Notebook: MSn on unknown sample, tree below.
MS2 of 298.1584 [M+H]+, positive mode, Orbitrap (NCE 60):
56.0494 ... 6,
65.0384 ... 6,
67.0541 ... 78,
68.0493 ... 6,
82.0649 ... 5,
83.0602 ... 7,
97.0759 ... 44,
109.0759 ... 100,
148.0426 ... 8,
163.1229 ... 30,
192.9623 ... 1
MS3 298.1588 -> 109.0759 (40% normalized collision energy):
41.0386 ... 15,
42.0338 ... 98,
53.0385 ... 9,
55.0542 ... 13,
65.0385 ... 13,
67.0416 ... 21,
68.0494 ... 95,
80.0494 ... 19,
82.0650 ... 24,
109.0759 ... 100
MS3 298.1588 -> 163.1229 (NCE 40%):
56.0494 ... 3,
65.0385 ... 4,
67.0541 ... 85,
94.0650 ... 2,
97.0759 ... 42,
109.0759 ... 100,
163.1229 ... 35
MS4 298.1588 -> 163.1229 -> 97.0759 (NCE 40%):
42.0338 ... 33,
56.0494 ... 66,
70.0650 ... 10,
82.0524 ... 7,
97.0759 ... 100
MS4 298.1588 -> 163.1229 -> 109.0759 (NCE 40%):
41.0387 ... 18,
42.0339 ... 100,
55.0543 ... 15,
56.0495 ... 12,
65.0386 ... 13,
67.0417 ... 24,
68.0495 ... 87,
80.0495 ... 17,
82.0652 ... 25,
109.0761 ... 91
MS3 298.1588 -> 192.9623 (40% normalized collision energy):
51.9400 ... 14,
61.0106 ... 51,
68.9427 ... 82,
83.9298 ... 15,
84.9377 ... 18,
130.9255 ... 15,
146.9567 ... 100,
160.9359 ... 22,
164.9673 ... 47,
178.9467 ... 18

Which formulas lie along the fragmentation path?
C14H24N3O2S+ -(C8H15NO2S)-> C6H9N2+
C14H24N3O2S+ -(C4H9NO2S)-> C10H15N2+ -(C5H6)-> C5H9N2+
C14H24N3O2S+ -(C4H9NO2S)-> C10H15N2+ -(C4H6)-> C6H9N2+
Question: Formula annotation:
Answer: C14H23N3O2S
Question: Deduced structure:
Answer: c1(C2CCCC2)nn(C)cc1CN1CCS(=O)(=O)CC1
